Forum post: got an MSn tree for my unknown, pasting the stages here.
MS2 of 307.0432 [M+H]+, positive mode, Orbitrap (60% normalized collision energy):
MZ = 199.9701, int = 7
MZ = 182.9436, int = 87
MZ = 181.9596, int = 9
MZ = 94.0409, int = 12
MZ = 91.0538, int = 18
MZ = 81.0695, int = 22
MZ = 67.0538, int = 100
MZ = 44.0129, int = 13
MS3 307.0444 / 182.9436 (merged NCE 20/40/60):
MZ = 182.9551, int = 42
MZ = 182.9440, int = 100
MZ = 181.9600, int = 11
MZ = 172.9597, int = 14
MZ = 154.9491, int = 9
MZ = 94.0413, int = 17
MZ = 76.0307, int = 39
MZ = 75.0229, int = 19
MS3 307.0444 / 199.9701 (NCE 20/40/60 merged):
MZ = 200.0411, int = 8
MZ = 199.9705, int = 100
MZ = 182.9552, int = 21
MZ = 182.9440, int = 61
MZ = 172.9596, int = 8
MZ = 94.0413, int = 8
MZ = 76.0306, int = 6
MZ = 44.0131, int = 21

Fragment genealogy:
C14H16BrN2O+, minus C7H12N2 gives C7H4BrO+
C14H16BrN2O+, minus C7H9N gives C7H7BrNO+
Formula: C14H15BrN2O
Smiles: O=C(NN=C1CC2CCC1C2)c1ccccc1Br
